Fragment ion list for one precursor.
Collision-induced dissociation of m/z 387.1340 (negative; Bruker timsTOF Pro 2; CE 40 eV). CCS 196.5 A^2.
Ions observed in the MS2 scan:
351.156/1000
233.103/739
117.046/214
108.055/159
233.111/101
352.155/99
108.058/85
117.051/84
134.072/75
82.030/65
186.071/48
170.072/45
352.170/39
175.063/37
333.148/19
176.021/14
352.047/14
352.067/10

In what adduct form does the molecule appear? [M+Cl]-. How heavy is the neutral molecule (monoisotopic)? 352.1648. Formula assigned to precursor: C18H20ClN6O2-. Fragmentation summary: 351.156 C18H19N6O2-, 233.103 C11H13N4O2-, 117.046 C7H5N2-. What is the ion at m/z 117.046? C7H5N2-. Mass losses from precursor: ClH (hydrogen chloride) to 351.156. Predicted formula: C18H20N6O2. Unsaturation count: 12. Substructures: amide; aniline nitrogen; pyridine; imidazole; pyrimidine. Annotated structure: Cc1nccc(NC2COCCC2NC(=O)c2ccn3cncc3c2)n1.
